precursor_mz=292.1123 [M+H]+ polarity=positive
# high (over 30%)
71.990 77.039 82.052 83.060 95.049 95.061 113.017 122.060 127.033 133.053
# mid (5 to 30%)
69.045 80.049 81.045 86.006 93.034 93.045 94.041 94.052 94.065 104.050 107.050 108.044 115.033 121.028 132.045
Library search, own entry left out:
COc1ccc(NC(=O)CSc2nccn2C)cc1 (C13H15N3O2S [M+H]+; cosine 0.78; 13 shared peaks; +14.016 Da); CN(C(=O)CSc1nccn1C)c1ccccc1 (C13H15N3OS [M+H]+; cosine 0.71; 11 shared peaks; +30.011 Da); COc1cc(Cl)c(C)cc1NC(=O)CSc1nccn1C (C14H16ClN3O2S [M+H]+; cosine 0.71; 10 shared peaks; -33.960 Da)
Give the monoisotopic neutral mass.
291.1041
Molecular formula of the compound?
C14H17N3O2S
Telltale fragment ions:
77.039 = phenyl
Which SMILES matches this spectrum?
c1(NC(=O)CSc2nccn2C)ccc(OCC)cc1
Instrument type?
Bruker timsTOF Pro 2
Collision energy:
60 eV
Collision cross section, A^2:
169.9
